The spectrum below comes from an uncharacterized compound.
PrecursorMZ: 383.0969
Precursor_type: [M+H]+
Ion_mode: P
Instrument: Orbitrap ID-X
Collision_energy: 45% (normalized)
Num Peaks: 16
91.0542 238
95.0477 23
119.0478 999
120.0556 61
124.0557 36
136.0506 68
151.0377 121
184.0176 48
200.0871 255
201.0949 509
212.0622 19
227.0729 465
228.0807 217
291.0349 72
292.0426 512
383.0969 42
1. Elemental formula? C19H15FN4O2S
2. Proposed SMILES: O=S(=O)(c1ccc2nncn2c1)N(Cc1ccccc1)c1cccc(F)c1
3. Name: N-BENZYL-N-(3-FLUOROPHENYL)-[1,2,4]TRIAZOLO[4,3-A]PYRIDINE-6-SULFONAMIDE
